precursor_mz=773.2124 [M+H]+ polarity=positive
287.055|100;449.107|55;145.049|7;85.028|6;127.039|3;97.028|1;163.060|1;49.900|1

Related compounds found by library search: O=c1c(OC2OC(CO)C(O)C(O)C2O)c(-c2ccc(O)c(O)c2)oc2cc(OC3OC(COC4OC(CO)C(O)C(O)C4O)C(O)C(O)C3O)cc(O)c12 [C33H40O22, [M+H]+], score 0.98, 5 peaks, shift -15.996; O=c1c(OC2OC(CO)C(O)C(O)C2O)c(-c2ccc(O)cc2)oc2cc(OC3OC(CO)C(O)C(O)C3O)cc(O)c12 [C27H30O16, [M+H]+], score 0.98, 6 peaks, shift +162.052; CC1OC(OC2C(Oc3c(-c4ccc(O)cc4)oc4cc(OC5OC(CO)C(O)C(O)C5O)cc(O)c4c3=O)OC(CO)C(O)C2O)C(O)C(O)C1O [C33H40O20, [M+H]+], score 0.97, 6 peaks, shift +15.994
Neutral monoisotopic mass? 772.2062
Q: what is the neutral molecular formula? C33H40O21
Proposed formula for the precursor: C33H41O21+
Chemical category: Phenylpropanoids and polyketides / Flavonoids
How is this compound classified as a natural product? Shikimates and Phenylpropanoids; Flavonoids
Name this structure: Kaempferol 3-sophoroside-7-glucoside
Any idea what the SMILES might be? O=c1c(OC2OC(CO)C(O)C(O)C2OC2OC(CO)C(O)C(O)C2O)c(-c2ccc(O)cc2)oc2cc(OC3OC(CO)C(O)C(O)C3O)cc(O)c12
Biological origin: Equisetum ramosissimum, Crocus sativus, Brassica napus, Equisetum hyemale, among others
Instrument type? Orbitrap ID-X
CE: NCE 20%
